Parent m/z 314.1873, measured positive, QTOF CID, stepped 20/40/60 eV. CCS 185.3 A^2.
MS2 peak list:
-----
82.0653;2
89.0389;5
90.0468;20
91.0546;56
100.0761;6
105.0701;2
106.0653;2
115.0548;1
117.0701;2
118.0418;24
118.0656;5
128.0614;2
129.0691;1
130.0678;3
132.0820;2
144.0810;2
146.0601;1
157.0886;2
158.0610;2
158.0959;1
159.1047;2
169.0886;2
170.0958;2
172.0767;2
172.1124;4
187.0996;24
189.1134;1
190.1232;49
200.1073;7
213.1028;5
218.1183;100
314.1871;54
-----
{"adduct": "[M+H]+", "neutral_mass": "313.1790", "precursor_ion": "C18H24N3O2+", "fragments": "218.1183 C13H16NO2+, 200.1073 C13H14NO+, 190.1232 C12H16NO+, 187.0996 C12H13NO+, 118.0656 C8H8N+, 100.0761 C5H10NO+, 91.0546 C7H7+, 90.0468 C7H6+", "diagnostic_ions": "91.0546 = benzyl/tropylium", "formula": "C18H23N3O2", "smiles": "Cc1cc(C)n(Cc2ccc(C(=O)N3CCC(CO)C3)cc2)n1"}
